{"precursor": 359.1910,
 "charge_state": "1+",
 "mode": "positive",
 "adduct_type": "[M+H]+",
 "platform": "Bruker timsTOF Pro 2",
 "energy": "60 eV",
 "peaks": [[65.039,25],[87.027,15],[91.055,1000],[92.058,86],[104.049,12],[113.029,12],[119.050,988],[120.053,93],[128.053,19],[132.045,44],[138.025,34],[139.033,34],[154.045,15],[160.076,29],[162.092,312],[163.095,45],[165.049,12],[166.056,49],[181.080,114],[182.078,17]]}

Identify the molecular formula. C19H26N4OS. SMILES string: CCc1cnc(N2CCN(C(=O)c3ccccc3CN(C)C)CC2)s1.
